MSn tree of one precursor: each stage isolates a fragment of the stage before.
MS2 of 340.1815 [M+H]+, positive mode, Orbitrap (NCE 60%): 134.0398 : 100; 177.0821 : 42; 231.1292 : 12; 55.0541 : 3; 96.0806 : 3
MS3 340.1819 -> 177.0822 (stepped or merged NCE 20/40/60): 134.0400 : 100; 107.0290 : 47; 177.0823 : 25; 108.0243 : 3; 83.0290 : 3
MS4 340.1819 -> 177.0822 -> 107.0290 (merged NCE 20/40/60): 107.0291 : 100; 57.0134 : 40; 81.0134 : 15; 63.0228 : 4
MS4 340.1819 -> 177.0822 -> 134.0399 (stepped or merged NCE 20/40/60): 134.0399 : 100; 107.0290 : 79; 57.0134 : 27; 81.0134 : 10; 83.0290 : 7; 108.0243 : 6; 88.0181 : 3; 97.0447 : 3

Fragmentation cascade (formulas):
C20H23FN3O+ -(C10H13NO)-> C10H10FN2+ -(C3H6N2)-> C7H4F+
C20H23FN3O+ -(C10H13NO)-> C10H10FN2+ -(C2H5N)-> C8H5FN+
1. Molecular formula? C20H22FN3O
2. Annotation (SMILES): C1CC(COc2ccnc(C)c2)CN(Cc2ccc(C#N)cc2F)C1
